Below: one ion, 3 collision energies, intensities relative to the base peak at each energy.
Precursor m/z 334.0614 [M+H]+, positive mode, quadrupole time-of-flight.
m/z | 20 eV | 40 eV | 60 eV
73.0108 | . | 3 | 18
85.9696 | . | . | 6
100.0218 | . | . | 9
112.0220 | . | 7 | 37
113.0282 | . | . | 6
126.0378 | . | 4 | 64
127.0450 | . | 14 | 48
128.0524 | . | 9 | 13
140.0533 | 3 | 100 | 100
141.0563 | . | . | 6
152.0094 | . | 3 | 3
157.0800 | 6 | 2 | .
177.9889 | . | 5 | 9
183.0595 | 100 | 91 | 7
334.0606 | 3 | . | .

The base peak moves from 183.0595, C8H11N2OS+, at the lowest energy to 140.0533, C7H10NS+, at the highest.
{"formula": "C11H13F2N5OS2", "smiles": "Cc1cnc(C(C)CNC(=O)Nc2nnc(C(F)F)s2)s1"}
